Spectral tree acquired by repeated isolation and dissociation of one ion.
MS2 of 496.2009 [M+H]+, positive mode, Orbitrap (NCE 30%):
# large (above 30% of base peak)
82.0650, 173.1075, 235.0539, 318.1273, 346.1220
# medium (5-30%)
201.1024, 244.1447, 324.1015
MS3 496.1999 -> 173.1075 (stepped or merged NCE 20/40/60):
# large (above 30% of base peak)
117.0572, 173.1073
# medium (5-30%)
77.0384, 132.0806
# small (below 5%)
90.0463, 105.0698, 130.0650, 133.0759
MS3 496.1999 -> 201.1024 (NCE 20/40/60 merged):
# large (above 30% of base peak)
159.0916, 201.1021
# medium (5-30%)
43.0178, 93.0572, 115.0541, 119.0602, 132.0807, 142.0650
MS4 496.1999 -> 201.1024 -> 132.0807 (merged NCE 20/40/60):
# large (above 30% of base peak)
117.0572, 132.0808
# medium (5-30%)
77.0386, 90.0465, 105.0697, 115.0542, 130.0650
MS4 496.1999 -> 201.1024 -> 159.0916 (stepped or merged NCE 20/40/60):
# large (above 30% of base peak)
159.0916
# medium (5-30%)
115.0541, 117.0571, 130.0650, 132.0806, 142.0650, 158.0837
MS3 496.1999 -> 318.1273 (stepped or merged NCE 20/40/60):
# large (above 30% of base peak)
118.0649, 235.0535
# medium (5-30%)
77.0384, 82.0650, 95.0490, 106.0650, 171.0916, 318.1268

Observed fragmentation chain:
C25H30N5O4S+ -(C14H17N3O4S)-> C11H13N2+
C25H30N5O4S+ -(C13H17N3O3S)-> C12H13N2O+ -(C3H3NO)-> C9H10N+
C25H30N5O4S+ -(C13H17N3O3S)-> C12H13N2O+ -(C2H2O)-> C10H11N2+
C25H30N5O4S+ -(C9H10N2O2)-> C16H20N3O2S+
Molecular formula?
C25H29N5O4S
Annotation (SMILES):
CC(=O)Nc1ccc(NC(=O)C2CCN(S(=O)(=O)c3c(C)nn(-c4ccccc4)c3C)CC2)cc1
What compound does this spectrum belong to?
1-[(3,5-DIMETHYL-1-PHENYL-1H-PYRAZOL-4-YL)SULFONYL]-N-(4-ACETAMIDOPHENYL)PIPERIDINE-4-CARBOXAMIDE
